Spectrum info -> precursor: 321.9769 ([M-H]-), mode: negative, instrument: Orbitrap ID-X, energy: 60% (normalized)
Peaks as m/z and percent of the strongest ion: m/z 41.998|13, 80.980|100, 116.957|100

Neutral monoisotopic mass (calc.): 322.9841. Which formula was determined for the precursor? C14H9ClNO2S2-. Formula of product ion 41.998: CNO-. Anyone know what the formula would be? C14H10ClNO2S2. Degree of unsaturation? 10. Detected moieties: amide; furan; thiophene; aryl chloride. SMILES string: O=C(NCc1ccc(-c2ccsc2)o1)c1ccc(Cl)s1.
